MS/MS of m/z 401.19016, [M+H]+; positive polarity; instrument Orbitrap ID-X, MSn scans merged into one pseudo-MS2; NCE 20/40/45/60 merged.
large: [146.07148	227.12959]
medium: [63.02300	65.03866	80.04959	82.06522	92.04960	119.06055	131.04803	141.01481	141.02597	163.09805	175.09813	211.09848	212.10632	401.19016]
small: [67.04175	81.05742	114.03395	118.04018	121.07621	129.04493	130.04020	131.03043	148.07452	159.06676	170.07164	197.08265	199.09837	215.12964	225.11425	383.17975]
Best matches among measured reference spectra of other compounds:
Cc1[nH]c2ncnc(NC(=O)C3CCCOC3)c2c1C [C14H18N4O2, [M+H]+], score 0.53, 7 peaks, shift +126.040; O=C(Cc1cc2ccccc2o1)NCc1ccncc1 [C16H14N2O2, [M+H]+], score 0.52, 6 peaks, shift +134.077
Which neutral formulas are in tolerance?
C11H25FN8O7 (-0.3 ppm), C30H24O (+0.4 ppm), C14H30ClFN6O2S (+1.3 ppm), C20H22F2N6O (+1.4 ppm), C22H28N2O3S (+2.0 ppm); 56 CHNOPSFCl formulas within 5 ppm
Molecular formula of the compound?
C20H22F2N6O
Key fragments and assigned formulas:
227.12959 C13H15N4+; 175.09813 C9H11N4+; 163.09805 C8H11N4+; 146.07148 C8H8N3+; 141.01481 C7H3F2O+
Give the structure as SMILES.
CCc1c[nH]c2ncnc(N3CCC(N)(CNC(=O)c4ccc(F)cc4F)C3)c12
